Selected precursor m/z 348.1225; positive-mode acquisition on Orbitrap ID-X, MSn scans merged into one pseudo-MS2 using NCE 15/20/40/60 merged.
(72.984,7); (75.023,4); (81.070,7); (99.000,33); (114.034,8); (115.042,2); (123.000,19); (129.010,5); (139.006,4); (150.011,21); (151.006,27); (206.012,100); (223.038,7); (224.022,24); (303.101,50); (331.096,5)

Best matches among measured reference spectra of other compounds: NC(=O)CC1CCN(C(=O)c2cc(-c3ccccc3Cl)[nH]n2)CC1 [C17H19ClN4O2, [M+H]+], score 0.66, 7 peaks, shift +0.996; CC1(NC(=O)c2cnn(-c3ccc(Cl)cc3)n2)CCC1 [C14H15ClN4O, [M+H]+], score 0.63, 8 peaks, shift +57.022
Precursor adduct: [M+H]+
Calculate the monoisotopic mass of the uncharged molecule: 347.1149
What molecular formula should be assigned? C16H18ClN5O2
What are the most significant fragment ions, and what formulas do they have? 331.096 C16H16ClN4O2+, 303.101 C15H16ClN4O+, 223.038 C9H8ClN4O+, 206.012 C9H5ClN3O+, 81.070 C6H9+
Molecular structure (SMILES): Clc1ccc(-n2ncc(C(=O)NC3(C(N)=O)CCCCC3)n2)cc1
